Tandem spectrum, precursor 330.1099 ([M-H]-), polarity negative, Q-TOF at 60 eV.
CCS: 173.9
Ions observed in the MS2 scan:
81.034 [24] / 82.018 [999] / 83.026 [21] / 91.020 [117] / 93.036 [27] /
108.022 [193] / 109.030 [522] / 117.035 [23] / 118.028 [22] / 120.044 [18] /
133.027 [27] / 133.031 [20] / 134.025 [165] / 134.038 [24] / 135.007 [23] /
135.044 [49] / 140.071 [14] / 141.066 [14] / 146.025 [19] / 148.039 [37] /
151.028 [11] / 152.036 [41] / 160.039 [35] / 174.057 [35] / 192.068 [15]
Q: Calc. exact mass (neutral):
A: 331.1168
Q: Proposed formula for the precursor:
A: C16H16N3O5-
Q: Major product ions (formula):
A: 160.039 C9H6NO2-, 152.036 C7H6NO3-, 148.039 C8H6NO2-, 135.044 C8H7O2-, 134.025 C7H4NO2-, 109.030 C6H5O2-, 91.020 C6H3O-, 82.018 C3H2N2O-
Q: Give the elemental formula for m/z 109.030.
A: C6H5O2-
Q: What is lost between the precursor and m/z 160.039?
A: C7H10N2O3
Q: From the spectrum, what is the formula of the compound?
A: C16H17N3O5
Q: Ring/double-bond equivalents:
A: 10
Q: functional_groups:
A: amide, benzene ring, pyrazole
Q: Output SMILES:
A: O=C(NC1COCC1Oc1cn[nH]c1)c1cccc2c1OCCO2
